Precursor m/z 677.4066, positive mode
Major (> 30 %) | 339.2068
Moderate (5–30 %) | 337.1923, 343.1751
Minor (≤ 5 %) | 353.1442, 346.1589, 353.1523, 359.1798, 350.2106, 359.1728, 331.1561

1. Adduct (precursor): [2M+H]+
2. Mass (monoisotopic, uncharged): 338.1994
3. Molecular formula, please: C21H26N2O2
4. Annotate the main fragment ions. 339.2068 C21H27N2O2+; 337.1923 C21H25N2O2+
5. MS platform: Bruker timsTOF Pro 2
6. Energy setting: 20 eV
7. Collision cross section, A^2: 257.0
